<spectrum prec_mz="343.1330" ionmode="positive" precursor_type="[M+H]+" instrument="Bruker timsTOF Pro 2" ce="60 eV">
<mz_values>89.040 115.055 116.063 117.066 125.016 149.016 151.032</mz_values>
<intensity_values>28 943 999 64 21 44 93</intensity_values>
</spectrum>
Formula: C18H19ClN4O
Smiles: C1(C(=O)N2CCN(c3cccnn3)CC2)(c2cccc(Cl)c2)CC1
